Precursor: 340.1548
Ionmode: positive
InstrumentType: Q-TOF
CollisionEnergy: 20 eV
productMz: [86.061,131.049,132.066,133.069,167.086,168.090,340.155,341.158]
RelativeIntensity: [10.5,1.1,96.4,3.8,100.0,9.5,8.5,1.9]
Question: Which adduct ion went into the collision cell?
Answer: [M+H]+
Question: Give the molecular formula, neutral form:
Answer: C20H21NO4
Question: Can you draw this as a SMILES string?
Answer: O=C(O)C1COCCN1C(=O)CC(c1ccccc1)c1ccccc1
